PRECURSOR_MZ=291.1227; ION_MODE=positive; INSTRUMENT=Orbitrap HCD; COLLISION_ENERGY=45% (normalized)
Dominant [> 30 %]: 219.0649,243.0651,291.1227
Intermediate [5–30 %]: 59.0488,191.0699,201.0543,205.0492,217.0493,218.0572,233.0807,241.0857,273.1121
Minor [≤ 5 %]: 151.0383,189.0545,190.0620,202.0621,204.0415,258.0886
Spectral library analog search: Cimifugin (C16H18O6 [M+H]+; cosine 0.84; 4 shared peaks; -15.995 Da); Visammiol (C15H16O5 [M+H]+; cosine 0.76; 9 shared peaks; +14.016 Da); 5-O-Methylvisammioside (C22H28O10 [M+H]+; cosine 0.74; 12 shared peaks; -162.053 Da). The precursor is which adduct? [M+H]+. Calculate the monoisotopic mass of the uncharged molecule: 290.1154. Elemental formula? C16H18O5. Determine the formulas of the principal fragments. 273.1121 C16H17O4+, 243.0651 C14H11O4+, 241.0857 C15H13O3+, 219.0649 C12H11O4+, 218.0572 C12H10O4+, 217.0493 C12H9O4+, 205.0492 C11H9O4+, 59.0488 C3H7O+. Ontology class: Benzopyrans. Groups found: alcohol; methoxy; benzene ring. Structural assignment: COc1c2c(cc3oc(C)cc(=O)c13)OC(C(C)(C)O)C2. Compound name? 5-O-Methylvisamminol.
